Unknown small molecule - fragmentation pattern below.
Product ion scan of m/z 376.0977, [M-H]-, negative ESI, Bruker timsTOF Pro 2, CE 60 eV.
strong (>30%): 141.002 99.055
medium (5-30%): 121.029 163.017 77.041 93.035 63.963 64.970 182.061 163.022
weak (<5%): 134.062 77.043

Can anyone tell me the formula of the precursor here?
C17H18N3O5S-
Assign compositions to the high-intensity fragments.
141.002 C6H5O2S-; 121.029 C7H5O2-; 99.055 C4H7N2O-
What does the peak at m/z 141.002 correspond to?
C6H5O2S-
What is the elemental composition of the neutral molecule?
C17H19N3O5S
Calculate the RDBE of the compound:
10
Which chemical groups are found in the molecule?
amide, lactam, sulfonamide, benzene ring, piperazine, morpholine, alkyne
Any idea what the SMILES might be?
C#CC1COCCN1C(=O)c1cccc(S(=O)(=O)N2CCNC(=O)C2)c1
